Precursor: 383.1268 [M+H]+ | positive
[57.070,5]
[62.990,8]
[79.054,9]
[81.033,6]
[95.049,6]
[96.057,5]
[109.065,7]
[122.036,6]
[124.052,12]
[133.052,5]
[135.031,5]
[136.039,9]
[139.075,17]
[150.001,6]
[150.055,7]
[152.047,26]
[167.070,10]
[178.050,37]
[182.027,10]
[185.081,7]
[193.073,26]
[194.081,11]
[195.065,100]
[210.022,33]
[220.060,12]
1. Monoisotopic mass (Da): 382.1199
2. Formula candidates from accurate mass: C10H17ClF2N10O2 (+0.7 ppm), C17H22N2O6S (-0.9 ppm), C17H28ClFO2S2 (-2.1 ppm), C10H19FN8O5S (+3.2 ppm); 73 CHNOPSFCl formulas within 5 ppm
3. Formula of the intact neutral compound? C17H22N2O6S
4. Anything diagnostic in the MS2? 57.070 = butyl cation
5. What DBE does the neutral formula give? 8
6. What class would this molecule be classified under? Benzenoids > Phenol ethers > Anisoles
7. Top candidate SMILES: CCCCOC(=O)CSc1nnc(-c2cc(OC)c(OC)c(OC)c2)o1
8. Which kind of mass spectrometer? Orbitrap ID-X
9. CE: NCE 60%
